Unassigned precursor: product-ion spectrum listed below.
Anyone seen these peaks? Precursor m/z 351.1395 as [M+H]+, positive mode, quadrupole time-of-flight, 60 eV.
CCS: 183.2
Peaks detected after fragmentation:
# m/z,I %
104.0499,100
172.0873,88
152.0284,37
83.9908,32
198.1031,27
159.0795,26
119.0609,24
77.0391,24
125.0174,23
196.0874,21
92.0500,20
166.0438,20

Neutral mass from [M+H]+: 351.1395 - 1.0073 = 350.1322 Da.
The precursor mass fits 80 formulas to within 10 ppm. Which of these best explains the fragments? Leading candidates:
C15H19FN6OS -0.8 ppm, 100%
C18H18N6S +2.5 ppm, 100%
C17H23ClN4S -2.8 ppm, 100%
C17H20ClFN4O +3.6 ppm, 93%
Tie-break: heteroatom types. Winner C18H18N6S (+2.5 ppm, RDBE 13); runner-up C17H23ClN4S needs more element kinds.
Explained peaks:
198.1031 C12H12N3+, loss of C6H7N3S
196.0874 C12H10N3+, loss of C6H9N3S
172.0873 C10H10N3+, loss of C8H9N3S
166.0438 C7H8N3S+, loss of C11H11N3
159.0795 C9H9N3+, loss of C9H10N3S
152.0284 C6H6N3S+, loss of C12H13N3
125.0174 C5H5N2S+, loss of C13H14N4
119.0609 C7H7N2+, loss of C11H12N4S
77.0391 C6H5+, loss of C12H14N6S; phenyl
These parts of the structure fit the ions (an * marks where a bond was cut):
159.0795 *C(*)c1n[nH]c(-c2ccccc2)n1
125.0174 *c1snc(C)c1C#N
77.0391 *c1ccccc1
This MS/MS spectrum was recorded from Cc1nsc(N2CCCC(c3n[nH]c(-c4ccccc4)n3)C2)c1C#N, which has the formula C18H18N6S.
